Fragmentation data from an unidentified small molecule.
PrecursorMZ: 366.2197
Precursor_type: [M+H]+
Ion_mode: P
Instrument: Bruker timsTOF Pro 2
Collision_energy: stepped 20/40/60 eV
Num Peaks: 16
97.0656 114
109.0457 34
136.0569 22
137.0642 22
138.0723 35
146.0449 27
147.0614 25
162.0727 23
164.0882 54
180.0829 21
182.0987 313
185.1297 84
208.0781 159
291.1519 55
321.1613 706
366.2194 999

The [M+H]+ assignment implies a neutral mass of 366.2197 - 1.0073 = 365.2124 Da.
Searched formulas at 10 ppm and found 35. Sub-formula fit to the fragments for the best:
C12H28FN9OS +0.7 ppm, 91%
C19H28FN3O3 +2.6 ppm, 98%
C15H24FN9O +10.0 ppm, 89%
Assigned: C19H28FN3O3; ppm error +2.6; rings + double bonds 7.
Fragment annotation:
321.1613 C17H22FN2O3+, loss of dimethylamine or ethylamine (C2H7N)
291.1519 C16H20FN2O2+, loss of C3H9NO
208.0781 C11H11FNO2+, loss of C8H18N2O
185.1297 C9H17N2O2+, loss of C10H12FNO
182.0987 C10H13FNO+, loss of C9H16N2O2
164.0882 C10H11FN+, loss of C9H18N2O3
97.0656 C6H9O+, loss of C13H20FN3O2
The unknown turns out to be N-{[4-(dimethylamino)oxan-4-yl]methyl}-2-(3-fluorophenyl)morpholine-4-carboxamide; its formula is C19H28FN3O3 and its SMILES is CN(C)C1(CNC(=O)N2CCOC(c3cccc(F)c3)C2)CCOCC1.
